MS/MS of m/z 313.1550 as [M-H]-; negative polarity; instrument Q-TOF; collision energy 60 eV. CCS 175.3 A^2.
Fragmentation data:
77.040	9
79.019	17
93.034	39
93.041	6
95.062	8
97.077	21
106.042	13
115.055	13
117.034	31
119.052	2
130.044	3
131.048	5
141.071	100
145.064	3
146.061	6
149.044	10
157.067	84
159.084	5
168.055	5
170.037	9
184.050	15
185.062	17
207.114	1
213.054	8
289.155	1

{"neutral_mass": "314.1630", "precursor_ion": "C18H21N2O3-", "formula": "C18H22N2O3", "rdbe": "9", "smiles": "Cc1oc(C(=O)N2CCCC(N)C2)cc1COc1ccccc1", "name": "1-[5-methyl-4-(phenoxymethyl)furan-2-carbonyl]piperidin-3-amine"}
